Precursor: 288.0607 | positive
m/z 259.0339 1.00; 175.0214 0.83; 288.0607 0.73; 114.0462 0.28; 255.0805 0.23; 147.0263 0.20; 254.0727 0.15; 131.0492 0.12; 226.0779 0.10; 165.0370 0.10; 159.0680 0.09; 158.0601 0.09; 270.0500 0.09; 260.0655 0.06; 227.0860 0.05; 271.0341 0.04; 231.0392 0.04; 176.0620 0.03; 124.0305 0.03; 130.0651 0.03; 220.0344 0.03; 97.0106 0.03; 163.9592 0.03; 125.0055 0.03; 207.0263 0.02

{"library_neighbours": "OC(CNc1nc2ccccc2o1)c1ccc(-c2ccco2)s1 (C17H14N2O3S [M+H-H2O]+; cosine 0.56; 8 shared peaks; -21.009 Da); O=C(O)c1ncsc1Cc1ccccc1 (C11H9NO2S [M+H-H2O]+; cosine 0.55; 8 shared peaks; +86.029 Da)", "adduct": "[M+H-H2O]+", "formula": "C14H12FN3O2S", "rdbe": "10", "groups": "alcohol; furan; thiophene; pyrimidine; aryl fluoride", "smiles": "OC(CNc1ncc(F)cn1)c1ccc(-c2ccco2)s1", "name": "2-[(5-fluoropyrimidin-2-yl)amino]-1-[5-(furan-2-yl)thiophen-2-yl]ethan-1-ol", "instrument": "Orbitrap ID-X", "collision_energy": "NCE 30"}
